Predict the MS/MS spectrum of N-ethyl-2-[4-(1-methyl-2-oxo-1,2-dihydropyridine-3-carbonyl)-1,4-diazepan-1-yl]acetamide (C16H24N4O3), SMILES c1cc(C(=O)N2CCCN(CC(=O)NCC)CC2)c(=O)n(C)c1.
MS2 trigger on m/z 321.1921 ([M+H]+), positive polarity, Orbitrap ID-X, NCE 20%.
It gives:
113.1074	11	C6H13N2+
143.1181	5	C7H15N2O+
154.0500	7
179.0819	5	C9H11N2O2+
193.0975	18	C10H13N2O2+
205.0976	2	C11H13N2O2+
248.1398	41	C13H18N3O2+
321.1926	100	C16H25N4O3+
